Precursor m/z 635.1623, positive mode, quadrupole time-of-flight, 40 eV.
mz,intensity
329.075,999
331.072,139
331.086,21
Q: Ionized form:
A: [2M+Na]+
Q: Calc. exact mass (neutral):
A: 306.0861
Q: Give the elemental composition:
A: C15H18N2OS2
Q: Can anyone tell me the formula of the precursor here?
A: C30H36N4NaO2S4+
Q: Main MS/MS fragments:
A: 329.075 C15H18N2NaOS2+
Q: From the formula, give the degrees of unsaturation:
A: 8
